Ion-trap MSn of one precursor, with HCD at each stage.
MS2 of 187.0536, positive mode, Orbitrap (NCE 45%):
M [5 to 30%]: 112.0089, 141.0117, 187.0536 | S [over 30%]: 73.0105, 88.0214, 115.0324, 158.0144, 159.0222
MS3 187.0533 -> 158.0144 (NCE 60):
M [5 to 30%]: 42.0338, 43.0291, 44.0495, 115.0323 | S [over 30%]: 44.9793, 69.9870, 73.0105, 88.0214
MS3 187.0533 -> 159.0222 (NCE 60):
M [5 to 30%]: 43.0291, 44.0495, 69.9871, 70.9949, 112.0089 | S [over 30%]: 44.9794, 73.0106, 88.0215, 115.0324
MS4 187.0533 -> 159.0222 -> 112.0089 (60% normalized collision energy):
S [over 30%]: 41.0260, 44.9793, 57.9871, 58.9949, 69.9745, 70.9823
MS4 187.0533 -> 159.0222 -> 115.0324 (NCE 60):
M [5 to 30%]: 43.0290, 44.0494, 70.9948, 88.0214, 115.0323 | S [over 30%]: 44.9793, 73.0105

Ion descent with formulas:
C7H11N2O2S+ -(C2H5)-> C5H6N2O2S+
C7H11N2O2S+ -(C2H4)-> C5H7N2O2S+ -(CH3O2)-> C4H4N2S+
C7H11N2O2S+ -(C2H4)-> C5H7N2O2S+ -(CO2)-> C4H7N2S+
{"adduct": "[M+H]+", "formula": "C7H10N2O2S", "smiles": "CCNc1nc(C)c(C(=O)O)s1"}
